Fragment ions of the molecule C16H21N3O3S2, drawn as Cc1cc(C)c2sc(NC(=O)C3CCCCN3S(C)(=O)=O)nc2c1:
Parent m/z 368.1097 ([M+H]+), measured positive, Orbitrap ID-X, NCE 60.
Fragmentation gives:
(56.049,0.03) C3H6N+;
(83.073,0.06) C5H9N+;
(84.080,1.00) C5H10N+;
(108.011,0.02) C2H6NO2S+;
(162.058,0.77) C6H12NO2S+;
(179.064,0.22) C9H11N2S+
